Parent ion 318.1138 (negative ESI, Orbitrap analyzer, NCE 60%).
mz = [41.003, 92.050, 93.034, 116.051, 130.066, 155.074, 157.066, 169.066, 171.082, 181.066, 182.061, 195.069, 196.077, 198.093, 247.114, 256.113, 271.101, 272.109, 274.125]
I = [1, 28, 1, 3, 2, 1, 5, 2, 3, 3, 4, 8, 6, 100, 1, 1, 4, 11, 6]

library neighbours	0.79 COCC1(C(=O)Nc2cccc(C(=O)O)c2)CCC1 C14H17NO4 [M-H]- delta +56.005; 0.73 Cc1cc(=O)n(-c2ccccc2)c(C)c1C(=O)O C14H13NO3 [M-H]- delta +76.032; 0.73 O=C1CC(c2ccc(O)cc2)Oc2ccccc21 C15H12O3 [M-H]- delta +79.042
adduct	[M-H]-
neutral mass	319.1208
formula	C20H17NO3
smiles	CC(=O)c1c(O)cc(=O)n(-c2ccccc2)c1-c1ccc(C)cc1
